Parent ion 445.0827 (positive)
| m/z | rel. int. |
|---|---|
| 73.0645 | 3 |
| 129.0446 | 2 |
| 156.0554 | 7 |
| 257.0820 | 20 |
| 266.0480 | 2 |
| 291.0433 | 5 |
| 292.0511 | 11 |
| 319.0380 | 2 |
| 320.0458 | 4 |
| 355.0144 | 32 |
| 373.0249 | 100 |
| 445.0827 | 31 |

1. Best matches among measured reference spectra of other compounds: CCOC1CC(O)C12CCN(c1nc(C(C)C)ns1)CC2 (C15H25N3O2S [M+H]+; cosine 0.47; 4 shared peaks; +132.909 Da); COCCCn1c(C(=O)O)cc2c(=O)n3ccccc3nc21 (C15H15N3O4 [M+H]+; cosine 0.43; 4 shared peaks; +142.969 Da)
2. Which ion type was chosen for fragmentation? [M+H]+
3. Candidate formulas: C21H18Cl2N4O3 (-0.4 ppm), C24H19ClF2O2S (-1.8 ppm), C11H12F4N8O7 (-2.4 ppm), C15H26ClF4O2PS2 (+4.0 ppm); 182 CHNOPSFCl formulas within 5 ppm
4. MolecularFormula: C21H18Cl2N4O3
5. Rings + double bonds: 14
6. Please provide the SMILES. COCC(C)OC(=O)c1c(N)n(-c2cc(Cl)cc(Cl)c2)c2nc3ccccc3nc12
7. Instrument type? Orbitrap ID-X, MSn scans merged into one pseudo-MS2
8. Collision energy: NCE 20/30/40/60 merged
